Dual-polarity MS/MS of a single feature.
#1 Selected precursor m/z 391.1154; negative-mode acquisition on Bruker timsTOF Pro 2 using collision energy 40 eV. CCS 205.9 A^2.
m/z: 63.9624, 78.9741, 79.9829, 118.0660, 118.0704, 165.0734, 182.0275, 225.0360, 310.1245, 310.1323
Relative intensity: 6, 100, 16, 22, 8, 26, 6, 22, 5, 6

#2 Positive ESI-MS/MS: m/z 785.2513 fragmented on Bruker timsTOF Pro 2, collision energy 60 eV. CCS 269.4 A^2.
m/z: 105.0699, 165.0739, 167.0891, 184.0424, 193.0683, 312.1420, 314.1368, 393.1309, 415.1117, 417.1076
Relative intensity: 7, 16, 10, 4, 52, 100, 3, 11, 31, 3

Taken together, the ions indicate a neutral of 392.1227 from 391.1154 as [M-H]-; 392.1220 from 785.2513 as [2M+H]+.
Q: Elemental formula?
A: C19H24N2O3S2
Q: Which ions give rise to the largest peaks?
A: from the [M-H]- precursor, 165.0734 C10H13S-, 118.0660 C8H8N-, 79.9829 H2NO2S-, 78.9741 HNO2S-, 63.9624 O2S-
Q: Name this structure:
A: N-{[4-(sulfamoylmethyl)phenyl]methyl}-4H,5H,6H,7H,8H,9H-cycloocta[b]thiophene-2-carboxamide
Q: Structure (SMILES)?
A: NS(=O)(=O)Cc1ccc(CNC(=O)c2cc3c(s2)CCCCCC3)cc1
